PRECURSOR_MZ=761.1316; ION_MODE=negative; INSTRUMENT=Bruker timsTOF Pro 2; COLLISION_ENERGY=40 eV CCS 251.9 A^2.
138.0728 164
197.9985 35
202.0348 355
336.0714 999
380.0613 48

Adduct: [2M-H]-
Formula: C17H16FNO6S
Rdbe: 10
Smiles: c12c(cc(S(=O)(=O)N(CC)c3cccc(F)c3)cc1C(=O)O)OCCO2
